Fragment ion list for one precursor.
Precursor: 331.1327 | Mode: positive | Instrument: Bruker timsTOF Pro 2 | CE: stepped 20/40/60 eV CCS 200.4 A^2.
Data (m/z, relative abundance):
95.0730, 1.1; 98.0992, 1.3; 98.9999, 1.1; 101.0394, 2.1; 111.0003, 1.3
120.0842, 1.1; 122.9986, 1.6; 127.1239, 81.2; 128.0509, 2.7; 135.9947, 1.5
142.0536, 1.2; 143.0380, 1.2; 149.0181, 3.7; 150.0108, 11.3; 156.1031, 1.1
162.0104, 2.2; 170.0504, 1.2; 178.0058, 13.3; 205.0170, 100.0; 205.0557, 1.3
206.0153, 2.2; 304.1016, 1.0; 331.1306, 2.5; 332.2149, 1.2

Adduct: [M+H]+
Fragments: 205.0170 C10H6ClN2O+, 127.1239 C7H15N2+
Formula: C17H19ClN4O
Groups: amide; secondary amine; benzene ring; piperidine; pyrazole; aryl chloride
Smiles: O=C(c1c[nH]nc1-c1ccccc1Cl)N1CCC2(CC1)CNC2
